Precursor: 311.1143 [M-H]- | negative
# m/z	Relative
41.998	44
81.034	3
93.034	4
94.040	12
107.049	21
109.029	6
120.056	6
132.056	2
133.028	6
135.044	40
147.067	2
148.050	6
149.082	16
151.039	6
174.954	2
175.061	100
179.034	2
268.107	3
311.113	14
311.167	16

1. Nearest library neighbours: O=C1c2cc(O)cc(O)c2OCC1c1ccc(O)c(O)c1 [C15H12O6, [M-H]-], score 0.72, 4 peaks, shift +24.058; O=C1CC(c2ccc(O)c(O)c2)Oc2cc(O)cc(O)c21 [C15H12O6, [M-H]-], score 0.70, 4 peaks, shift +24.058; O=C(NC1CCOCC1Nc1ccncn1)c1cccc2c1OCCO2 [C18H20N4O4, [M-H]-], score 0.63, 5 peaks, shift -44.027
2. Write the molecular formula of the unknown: C16H16N4O3
3. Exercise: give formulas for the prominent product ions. 175.061 C8H7N4O-, 149.082 C7H9N4-, 107.049 C7H7O-, 94.040 C4H4N3-, 41.998 CNO-
4. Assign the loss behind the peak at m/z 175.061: C8H8O2
5. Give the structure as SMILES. O=C(Cc1ccc2c(c1)OCO2)N1CC(Nc2ccncn2)C1
6. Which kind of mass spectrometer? Orbitrap ID-X
7. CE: 20% (normalized)
